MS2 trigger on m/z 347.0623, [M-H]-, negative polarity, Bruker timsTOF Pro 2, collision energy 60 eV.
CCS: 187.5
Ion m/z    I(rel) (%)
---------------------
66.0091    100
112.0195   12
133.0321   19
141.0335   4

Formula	C15H13FN4O3S
Precursor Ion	C15H12FN4O3S-
Smiles	COc1cccc(CS(=O)(=O)c2nnc(-c3ccccc3F)[nH]2)n1
